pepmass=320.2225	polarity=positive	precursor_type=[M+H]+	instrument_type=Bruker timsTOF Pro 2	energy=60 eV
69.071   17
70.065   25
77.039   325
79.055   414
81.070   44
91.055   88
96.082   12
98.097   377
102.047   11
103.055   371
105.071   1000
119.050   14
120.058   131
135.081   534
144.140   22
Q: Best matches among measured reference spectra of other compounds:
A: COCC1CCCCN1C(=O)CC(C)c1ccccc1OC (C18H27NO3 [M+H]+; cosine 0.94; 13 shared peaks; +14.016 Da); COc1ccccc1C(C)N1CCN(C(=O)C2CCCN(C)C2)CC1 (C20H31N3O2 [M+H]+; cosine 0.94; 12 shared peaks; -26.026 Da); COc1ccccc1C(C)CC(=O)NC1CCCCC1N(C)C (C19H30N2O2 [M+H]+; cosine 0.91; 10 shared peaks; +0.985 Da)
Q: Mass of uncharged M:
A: 319.2147
Q: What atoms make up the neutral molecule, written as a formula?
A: C19H29NO3
Q: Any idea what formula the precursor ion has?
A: C19H30NO3+
Q: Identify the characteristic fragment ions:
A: 91.055 = benzyl/tropylium, 77.039 = phenyl
Q: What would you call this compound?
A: 1-[2-(ethoxymethyl)piperidin-1-yl]-3-(2-methoxyphenyl)butan-1-one
Q: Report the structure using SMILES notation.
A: c1ccc(OC)c(C(C)CC(=O)N2CCCCC2COCC)c1
